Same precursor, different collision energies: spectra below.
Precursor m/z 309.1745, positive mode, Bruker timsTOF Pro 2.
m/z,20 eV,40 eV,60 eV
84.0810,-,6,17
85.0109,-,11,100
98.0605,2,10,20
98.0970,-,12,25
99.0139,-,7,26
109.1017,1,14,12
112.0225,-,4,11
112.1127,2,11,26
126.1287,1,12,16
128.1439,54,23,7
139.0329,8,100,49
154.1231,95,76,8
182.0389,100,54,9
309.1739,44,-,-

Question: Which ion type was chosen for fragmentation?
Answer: [M+H]+
Question: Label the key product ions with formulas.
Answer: 182.0389 C7H8N3OS+; 154.1231 C9H16NO+; 139.0329 C6H7N2S+; 128.1439 C8H18N+; 126.1287 C8H16N+; 112.1127 C7H14N+; 109.1017 C8H13+; 98.0970 C6H12N+
Question: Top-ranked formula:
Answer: C15H24N4OS
Question: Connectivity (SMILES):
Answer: CC(C)C1CCCCN1C(=O)NCc1nnc(C2CC2)s1
